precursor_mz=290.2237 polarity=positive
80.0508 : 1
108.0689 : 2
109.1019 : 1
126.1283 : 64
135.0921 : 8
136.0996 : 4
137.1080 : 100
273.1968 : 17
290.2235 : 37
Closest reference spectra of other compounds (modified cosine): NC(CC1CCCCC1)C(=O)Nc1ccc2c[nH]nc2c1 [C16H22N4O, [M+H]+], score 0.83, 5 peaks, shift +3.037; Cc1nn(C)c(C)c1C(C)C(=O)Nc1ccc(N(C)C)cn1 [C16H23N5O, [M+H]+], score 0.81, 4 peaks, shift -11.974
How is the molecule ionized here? [M+H]+
Mass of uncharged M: 289.2154
Which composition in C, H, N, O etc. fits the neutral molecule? C17H27N3O
Elucidated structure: CCN(Cc1ccncc1)C(=O)C(N)CC1CCCCC1
Instrument: Bruker timsTOF Pro 2
Energy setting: 20 eV
Collision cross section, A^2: 179.0
